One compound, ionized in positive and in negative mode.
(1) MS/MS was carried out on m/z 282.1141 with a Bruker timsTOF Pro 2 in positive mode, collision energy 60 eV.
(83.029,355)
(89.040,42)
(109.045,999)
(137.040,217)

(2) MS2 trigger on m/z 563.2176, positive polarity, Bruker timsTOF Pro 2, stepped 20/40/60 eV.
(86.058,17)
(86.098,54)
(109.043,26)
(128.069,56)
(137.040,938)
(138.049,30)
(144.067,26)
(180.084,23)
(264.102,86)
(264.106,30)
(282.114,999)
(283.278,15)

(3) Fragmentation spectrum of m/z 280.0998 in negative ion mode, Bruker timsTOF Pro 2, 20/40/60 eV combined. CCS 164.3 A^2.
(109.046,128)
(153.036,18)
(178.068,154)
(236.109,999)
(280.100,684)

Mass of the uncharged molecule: 281.1068 from 282.1141 as [M+H]+, 281.1052 from 563.2176 as [2M+H]+, 281.1071 from 280.0998 as [M-H]-.
1. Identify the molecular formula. C14H16FNO4
2. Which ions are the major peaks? from the [2M+H]+ precursor, 282.114 C14H17FNO4+; 137.040 C8H6FO+; 128.069 C6H10NO2+; 86.098 C5H12N+
3. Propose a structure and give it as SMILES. Cc1cc(C(=O)N2CCOCC2CC(=O)O)ccc1F
